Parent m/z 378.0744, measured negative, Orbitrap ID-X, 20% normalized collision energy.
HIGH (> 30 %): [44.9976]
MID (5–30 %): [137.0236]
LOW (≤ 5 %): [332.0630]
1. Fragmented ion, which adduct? [M+HCOO]-
2. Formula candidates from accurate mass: C9H20ClN3O6S (+0.2 ppm), C17H16ClNO4 (-1.8 ppm), C8H18ClFN5O4P (-2.1 ppm), C12H25Cl2NOS2 (+2.2 ppm), C12H19ClF3NO2S (-4.5 ppm); 40 CHNOPSFCl formulas within 5 ppm
3. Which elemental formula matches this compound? C17H16ClNO4
4. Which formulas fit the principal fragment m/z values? 44.9976 CHO2-
5. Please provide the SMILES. O(CCNC(=O)Cc1ccc(Cl)cc1)c1ccc2c(c1)OCO2
